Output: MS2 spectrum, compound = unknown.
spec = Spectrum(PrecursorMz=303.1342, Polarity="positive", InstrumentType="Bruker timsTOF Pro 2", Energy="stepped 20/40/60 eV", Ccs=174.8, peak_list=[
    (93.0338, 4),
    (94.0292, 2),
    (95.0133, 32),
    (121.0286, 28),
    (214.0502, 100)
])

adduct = [M+H]+
formula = C16H18N2O4
smiles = CCC(CO)NC(=O)c1ccc(NC(=O)c2ccco2)cc1
